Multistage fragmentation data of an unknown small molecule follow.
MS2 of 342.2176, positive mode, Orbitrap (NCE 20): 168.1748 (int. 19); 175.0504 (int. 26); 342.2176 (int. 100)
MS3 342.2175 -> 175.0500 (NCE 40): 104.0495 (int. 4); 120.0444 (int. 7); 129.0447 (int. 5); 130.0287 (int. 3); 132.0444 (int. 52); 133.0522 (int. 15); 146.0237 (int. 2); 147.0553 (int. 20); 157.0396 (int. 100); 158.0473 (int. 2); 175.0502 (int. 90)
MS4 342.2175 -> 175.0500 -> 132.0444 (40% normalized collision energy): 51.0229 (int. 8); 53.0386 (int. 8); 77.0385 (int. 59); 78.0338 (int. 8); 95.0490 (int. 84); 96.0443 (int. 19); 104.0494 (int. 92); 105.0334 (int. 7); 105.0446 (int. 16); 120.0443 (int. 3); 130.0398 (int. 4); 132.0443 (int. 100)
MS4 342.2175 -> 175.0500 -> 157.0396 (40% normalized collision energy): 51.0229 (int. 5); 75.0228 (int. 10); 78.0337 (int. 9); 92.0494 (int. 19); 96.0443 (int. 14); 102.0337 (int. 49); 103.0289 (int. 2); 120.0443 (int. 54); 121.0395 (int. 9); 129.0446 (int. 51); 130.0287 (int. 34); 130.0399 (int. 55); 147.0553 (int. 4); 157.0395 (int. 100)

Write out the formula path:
C20H28N3O2+ -(C11H21N)-> C9H7N2O2+ -(CHNO)-> C8H6NO+
C20H28N3O2+ -(C11H21N)-> C9H7N2O2+ -(H2O)-> C9H5N2O+
So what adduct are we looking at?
[M+H]+
So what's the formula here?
C20H27N3O2
Assigned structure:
O=C(Nc1cccc2c1CNC2=O)N1CCCC2(CCCCC2)CC1
